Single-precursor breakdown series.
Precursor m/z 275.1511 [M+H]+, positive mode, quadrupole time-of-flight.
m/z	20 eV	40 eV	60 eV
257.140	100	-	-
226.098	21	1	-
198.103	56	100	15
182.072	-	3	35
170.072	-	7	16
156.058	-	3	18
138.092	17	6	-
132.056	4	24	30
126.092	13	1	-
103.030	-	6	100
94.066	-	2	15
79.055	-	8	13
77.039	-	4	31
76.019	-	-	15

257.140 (C14H17N4O+) dominates at low energy and 103.030 (C6H3N2+) at high energy.
Q: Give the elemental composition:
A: C14H18N4O2
Q: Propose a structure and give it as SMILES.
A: CNC(=O)CC1(O)CCCN(c2cccc(C#N)n2)C1
